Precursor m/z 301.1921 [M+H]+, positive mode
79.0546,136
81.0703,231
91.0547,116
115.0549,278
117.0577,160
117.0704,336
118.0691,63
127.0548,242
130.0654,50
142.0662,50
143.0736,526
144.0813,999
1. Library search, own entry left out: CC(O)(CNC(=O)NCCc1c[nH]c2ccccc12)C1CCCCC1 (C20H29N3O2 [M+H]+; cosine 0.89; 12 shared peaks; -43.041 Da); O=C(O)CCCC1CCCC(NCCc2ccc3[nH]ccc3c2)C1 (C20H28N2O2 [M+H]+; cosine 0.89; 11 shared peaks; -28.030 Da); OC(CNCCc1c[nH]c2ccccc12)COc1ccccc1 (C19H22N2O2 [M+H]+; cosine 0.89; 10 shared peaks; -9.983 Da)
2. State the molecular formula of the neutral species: C18H24N2O2
3. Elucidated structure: COC1(C(=O)NCCc2c[nH]c3ccccc23)CCCCC1
4. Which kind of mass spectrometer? Bruker timsTOF Pro 2
5. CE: 60 eV
6. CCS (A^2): 167.9
